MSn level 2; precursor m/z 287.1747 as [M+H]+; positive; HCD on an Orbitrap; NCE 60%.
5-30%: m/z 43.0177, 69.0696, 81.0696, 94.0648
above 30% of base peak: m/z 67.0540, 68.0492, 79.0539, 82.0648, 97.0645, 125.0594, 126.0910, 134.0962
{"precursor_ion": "C17H23N2O2+", "formula": "C17H22N2O2", "rdbe": "8", "smiles": "C1NCC2CCOCC12C(=O)N1CCc2ccccc2C1", "name": "rac-2-[(3aR,7aR)-octahydropyrano[3,4-c]pyrrole-3a-carbonyl]-1,2,3,4-tetrahydroisoquinoline"}
